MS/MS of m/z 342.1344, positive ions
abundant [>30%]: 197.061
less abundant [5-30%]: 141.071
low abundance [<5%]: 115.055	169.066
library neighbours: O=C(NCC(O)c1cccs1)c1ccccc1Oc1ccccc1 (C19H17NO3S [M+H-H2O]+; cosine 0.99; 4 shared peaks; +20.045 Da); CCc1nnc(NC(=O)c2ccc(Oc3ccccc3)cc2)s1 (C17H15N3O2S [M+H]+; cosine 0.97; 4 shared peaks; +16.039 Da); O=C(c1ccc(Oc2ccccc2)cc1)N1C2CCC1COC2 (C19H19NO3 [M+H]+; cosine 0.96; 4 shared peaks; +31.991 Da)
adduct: [M+H]+
formula: C19H19NO5
fragments: 197.061 C13H9O2+, 141.071 C11H9+
rdbe: 11
groups: carboxylic acid, amide, benzene ring, morpholine
smiles: O=C(O)CC1COCCN1C(=O)c1ccc(Oc2ccccc2)cc1
instrument: Bruker timsTOF Pro 2
collision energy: 40 eV
ccs: 183.6
